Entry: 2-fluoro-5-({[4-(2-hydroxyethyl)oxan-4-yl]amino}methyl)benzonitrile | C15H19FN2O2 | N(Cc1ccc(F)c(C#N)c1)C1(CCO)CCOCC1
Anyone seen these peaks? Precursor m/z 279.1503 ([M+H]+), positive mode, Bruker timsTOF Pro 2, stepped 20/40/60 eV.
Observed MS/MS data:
• [77.040,24]
• [79.056,17]
• [81.071,38] C6H9+
• [91.056,21]
• [93.071,41]
• [99.082,17] C6H11O+
• [107.030,13] C7H4F+
• [111.081,7] C7H11O+
• [114.035,3]
• [129.092,2] C7H13O2+
• [134.041,100] C8H5FN+
• [151.067,65] C8H8FN2+
• [279.151,12] C15H20FN2O2+
Ion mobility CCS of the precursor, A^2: 167.9
